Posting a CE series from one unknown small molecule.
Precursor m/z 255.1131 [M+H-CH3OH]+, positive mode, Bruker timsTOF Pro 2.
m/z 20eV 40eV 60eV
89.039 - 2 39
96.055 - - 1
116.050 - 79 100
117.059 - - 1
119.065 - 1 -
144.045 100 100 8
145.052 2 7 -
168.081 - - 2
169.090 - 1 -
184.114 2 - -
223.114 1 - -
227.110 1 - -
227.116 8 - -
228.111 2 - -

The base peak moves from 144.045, C9H6NO+, at the lowest energy to 116.050, C8H6N+, at the highest.
{"fragments": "144.045 C9H6NO+; 116.050 C8H6N+", "formula": "C16H18N2O3", "smiles": "c1c[nH]c2c(C(=O)NC3(C(=O)OC)CCCC3)cccc12"}
